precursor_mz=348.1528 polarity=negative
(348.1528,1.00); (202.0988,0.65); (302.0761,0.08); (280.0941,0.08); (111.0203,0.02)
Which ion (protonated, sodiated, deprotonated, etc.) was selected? [M-H]-
How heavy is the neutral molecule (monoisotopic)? 349.1602
Candidate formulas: C18H21F2N3O2 (-0.3 ppm), C8H19F4N9O2 (+0.8 ppm), C14H28N3O3PS (+3.4 ppm); 24 CHNOPSFCl formulas within 5 ppm
Which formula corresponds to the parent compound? C18H21F2N3O2
Annotate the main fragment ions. 202.0988 C11H12N3O-
Deduced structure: CCN(Cc1nc2ccccc2c(=O)[nH]1)C(=O)C1CCC(F)(F)CC1
Instrument: Orbitrap ID-X
Which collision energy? NCE 20%
